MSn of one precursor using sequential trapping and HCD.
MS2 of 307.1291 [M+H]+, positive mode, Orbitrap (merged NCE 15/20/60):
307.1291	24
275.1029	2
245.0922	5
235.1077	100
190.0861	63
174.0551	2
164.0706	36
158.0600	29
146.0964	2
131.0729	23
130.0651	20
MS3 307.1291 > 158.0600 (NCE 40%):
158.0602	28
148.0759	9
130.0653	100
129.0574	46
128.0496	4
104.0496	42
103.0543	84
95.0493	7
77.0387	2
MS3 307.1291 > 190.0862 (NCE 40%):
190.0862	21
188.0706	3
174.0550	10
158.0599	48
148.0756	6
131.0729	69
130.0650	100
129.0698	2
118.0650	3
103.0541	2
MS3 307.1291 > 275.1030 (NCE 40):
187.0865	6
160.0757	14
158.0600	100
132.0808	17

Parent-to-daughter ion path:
C15H19N2O5+ -(C5H11NO4)-> C10H8NO+
C15H19N2O5+ -(C4H7NO3)-> C11H12NO2+
C15H19N2O5+ -(CH4O)-> C14H15N2O4+
- Based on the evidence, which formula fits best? C15H18N2O5
- Give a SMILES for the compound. COC(=O)c1ccc2c(c1)CCC(NC(=O)C(C)O)C(=O)N2
